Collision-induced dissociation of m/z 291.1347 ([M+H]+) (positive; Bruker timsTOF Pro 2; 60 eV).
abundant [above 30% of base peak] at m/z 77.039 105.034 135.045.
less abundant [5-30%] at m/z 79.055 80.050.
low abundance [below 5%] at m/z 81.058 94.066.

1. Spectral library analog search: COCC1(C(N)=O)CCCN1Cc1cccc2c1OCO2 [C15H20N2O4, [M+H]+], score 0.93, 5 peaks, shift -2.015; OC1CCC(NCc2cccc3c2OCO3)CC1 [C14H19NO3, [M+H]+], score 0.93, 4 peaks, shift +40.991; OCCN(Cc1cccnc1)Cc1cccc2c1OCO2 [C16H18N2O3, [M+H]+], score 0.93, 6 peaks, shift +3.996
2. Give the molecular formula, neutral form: C15H18N2O4
3. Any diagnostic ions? 77.039 = phenyl
4. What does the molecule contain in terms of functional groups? alcohol; urea; benzene ring
5. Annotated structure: O=C(NCc1cccc2c1OCO2)N1CC(O)(C2CC2)C1
